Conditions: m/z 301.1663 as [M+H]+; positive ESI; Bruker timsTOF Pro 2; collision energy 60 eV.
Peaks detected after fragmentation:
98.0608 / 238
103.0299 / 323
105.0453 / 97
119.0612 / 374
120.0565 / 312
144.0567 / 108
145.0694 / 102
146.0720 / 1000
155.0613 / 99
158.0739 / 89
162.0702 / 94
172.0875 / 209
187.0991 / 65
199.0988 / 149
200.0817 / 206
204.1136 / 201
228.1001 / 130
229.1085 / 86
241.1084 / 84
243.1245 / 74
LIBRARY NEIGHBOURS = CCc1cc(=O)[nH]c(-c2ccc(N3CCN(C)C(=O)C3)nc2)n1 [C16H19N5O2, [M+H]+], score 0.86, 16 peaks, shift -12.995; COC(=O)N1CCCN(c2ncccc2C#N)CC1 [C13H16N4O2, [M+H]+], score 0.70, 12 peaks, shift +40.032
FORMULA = C16H20N4O2
PRECURSOR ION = C16H21N4O2+
GROUPS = pyridine, morpholine, pyrimidine
SMILES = CCc1cc(=O)[nH]c(-c2ccc(N3CCOCC3C)nc2)n1
